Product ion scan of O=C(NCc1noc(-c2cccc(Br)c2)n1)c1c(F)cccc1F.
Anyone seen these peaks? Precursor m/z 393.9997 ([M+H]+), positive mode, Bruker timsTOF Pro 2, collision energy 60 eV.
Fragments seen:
113.0201 280 C6H3F2+
141.0151 999 C7H3F2O+
154.9498 83
